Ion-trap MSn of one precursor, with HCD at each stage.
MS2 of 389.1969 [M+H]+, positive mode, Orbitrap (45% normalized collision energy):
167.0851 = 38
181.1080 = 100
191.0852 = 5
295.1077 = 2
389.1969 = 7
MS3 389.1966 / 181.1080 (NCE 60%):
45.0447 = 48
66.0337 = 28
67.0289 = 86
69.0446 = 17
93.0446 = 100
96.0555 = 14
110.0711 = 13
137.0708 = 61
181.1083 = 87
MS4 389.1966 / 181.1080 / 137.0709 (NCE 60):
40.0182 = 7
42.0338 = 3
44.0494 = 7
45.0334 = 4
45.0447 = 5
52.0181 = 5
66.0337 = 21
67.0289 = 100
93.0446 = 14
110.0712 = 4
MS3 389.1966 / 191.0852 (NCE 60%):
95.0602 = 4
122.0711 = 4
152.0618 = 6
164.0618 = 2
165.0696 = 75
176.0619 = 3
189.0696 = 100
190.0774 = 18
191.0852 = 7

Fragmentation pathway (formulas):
C23H25N4O2+, minus C15H12O gives C8H13N4O+, minus CH4N2 gives C7H9N2O+
C23H25N4O2+, minus C8H14N4O2 gives C15H11+
1. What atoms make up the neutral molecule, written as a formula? C23H24N4O2
2. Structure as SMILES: O=C(CC(c1ccccc1)c1ccccc1)Nc1cc(N2CCOCC2)ncn1
